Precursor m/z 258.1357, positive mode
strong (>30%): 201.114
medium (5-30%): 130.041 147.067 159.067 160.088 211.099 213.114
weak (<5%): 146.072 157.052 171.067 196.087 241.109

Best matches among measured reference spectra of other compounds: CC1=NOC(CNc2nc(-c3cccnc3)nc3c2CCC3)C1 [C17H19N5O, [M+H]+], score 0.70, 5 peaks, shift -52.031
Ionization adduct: [M+H]+
Formula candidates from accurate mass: C13H15N5O (+3.0 ppm), C11H20N3O2P (-3.5 ppm), C9H21ClFN3O2 (-8.6 ppm); 12 CHNOPSFCl formulas within 10 ppm
Suggest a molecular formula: C13H15N5O
Can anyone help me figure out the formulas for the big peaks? 213.114 C12H13N4+, 201.114 C11H13N4+, 159.067 C8H7N4+, 147.067 C7H7N4+, 130.041 C7H4N3+
SMILES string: CC1(C)CNC(=O)C1Nc1ccc2nccnc2n1
Instrument: Bruker timsTOF Pro 2
Energy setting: 40 eV
CCS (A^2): 157.8
